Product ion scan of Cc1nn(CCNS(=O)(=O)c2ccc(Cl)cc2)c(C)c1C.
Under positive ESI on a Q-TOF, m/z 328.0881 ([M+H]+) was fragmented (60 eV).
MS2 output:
74.0154,6
75.0232,19
80.0495,2
111.0004,100
111.0924,22
123.0924,36
139.0068,5
Collision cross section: 173.5
